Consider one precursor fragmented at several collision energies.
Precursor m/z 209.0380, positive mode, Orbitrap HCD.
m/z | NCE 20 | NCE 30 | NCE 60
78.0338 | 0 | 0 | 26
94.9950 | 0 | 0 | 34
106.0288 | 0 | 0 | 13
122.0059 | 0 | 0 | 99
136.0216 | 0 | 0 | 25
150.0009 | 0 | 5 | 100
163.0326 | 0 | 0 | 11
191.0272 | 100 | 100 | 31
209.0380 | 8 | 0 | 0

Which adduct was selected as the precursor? [M+H]+. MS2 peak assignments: 191.0272 C9H7N2OS+; 163.0326 C8H7N2S+; 78.0338 C5H4N+. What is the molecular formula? C9H8N2O2S. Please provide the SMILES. Cc1nc(-c2c[nH]cc2C(=O)O)cs1.
